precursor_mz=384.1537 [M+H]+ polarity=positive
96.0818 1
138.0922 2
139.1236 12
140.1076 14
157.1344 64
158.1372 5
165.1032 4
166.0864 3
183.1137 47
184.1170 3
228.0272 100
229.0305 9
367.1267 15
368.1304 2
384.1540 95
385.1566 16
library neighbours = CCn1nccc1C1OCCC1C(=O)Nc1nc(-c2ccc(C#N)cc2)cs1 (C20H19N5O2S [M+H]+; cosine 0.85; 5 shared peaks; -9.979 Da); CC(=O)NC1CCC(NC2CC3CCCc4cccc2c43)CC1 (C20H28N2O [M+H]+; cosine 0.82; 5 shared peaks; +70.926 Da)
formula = C18H20F3N3O3
smiles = NC(=O)CCC1CCCN(C(=O)c2cc3ccc(OC(F)(F)F)cc3[nH]2)C1
name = 3-{1-[6-(trifluoromethoxy)-1H-indole-2-carbonyl]piperidin-3-yl}propanamide
instrument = Bruker timsTOF Pro 2
collision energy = 20 eV
ccs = 190.4
